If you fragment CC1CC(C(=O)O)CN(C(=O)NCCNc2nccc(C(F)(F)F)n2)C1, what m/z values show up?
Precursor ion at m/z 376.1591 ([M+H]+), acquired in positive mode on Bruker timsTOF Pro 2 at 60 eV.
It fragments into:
[81.0708 15] C6H9+
[98.0970 66] C6H12N+
[129.0263 12] C5H3F2N2+
[143.0422 10]
[163.0485 13]
[169.0453 31]
[170.0527 28] C7H6F2N3+
[190.0593 100] C7H7F3N3+
